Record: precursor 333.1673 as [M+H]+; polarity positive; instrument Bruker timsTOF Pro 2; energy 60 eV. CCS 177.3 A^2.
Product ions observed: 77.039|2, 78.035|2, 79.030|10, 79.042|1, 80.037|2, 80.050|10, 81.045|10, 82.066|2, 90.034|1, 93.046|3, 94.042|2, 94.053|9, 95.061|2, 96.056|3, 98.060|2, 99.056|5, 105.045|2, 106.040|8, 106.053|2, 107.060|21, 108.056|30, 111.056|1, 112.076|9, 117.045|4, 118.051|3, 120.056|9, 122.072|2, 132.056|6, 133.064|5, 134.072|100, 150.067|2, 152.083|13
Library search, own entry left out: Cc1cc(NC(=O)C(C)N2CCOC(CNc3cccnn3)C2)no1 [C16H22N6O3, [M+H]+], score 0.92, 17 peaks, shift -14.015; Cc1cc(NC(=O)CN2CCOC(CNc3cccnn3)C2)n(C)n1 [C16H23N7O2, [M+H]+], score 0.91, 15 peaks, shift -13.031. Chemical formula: C15H20N6O3. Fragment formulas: 134.072 C7H8N3+; 108.056 C5H6N3+; 107.060 C6H7N2+. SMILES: Cc1cc(NC(=O)CN2CCOC(CNc3cccnn3)C2)no1.
